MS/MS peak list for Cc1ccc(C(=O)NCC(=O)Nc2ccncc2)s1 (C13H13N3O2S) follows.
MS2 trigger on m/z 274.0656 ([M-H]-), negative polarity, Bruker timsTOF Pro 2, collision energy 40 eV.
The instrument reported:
93.0461=100,
97.0122=16,
176.0453=6,
81.9939=3,
109.0110=2,
180.0114=2,
136.0216=2
